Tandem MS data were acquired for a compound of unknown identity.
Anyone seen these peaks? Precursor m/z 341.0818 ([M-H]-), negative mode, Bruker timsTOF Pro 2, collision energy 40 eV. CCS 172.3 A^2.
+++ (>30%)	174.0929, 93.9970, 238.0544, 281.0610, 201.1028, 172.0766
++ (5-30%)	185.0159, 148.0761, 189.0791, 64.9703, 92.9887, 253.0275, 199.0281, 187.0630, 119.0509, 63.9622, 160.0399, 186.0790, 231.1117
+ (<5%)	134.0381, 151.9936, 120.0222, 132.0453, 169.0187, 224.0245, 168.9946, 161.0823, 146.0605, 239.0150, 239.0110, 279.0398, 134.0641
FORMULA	C14H18N2O6S
SMILES	CNS(=O)(=O)c1cc(C(=O)N(CC(=O)O)C2CC2)ccc1OC
